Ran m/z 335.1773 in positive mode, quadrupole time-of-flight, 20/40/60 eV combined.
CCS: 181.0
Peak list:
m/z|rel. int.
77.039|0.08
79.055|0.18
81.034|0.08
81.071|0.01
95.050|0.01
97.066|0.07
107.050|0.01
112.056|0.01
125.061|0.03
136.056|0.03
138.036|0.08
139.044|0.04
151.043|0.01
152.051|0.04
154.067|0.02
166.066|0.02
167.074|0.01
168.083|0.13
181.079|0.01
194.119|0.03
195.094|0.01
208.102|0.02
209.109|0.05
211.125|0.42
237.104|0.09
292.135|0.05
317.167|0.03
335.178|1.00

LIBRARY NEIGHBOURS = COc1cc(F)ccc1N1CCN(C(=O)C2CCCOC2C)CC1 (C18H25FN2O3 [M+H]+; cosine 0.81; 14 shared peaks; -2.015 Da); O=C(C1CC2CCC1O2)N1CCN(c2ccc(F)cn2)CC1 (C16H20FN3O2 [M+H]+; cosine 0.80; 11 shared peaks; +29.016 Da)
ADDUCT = [M+H]+
FORMULA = C18H23FN2O3
FRAGMENTS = 237.104 C12H14FN2O2+; 211.125 C11H16FN2O+; 168.083 C9H11FNO+
SMILES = COc1cc(F)ccc1N1CCN(C(=O)C2CC3CCC2O3)CC1
